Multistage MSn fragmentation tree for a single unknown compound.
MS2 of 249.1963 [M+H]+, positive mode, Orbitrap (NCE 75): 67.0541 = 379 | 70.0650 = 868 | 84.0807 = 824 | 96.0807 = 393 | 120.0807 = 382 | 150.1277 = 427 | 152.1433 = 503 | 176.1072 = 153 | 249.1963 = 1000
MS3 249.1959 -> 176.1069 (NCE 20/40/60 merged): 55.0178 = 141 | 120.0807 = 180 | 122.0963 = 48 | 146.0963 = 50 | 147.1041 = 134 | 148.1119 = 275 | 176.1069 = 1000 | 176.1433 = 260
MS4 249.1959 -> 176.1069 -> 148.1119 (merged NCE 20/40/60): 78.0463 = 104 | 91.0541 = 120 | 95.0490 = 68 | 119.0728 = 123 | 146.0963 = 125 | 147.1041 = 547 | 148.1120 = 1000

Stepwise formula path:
C15H25N2O+ -(C4H11N)-> C11H14NO+ -(CO)-> C10H14N+
{"formula": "C15H24N2O", "class": "Matrine alkaloids", "np_class": "Alkaloids; Lysine alkaloids; Quinolizidine alkaloids", "smiles": "O=C1CCCC2C3CCCN4CCCC(CN12)C34", "name": "Sophoridine"}
